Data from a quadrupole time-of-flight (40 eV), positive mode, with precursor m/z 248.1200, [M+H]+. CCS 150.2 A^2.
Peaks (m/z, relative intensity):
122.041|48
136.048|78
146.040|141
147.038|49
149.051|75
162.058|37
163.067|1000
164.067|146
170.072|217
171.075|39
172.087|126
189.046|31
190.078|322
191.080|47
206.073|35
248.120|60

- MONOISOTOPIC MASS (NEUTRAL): 247.1121
- Formula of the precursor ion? C13H15FN3O+
- Exercise: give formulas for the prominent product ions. 206.073 C10H9FN3O+, 190.078 C10H9FN3+, 172.087 C10H10N3+, 170.072 C10H8N3+, 149.051 C8H6FN2+
- Interpret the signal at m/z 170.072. C10H8N3+
- Which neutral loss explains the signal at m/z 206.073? C3H6
- Candidate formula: C13H14FN3O
- What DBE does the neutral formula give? 8
- Groups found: aniline nitrogen; benzene ring; morpholine; pyrimidine; aryl fluoride
- Report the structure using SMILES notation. CC1COCCN1c1ncnc2cccc(F)c12
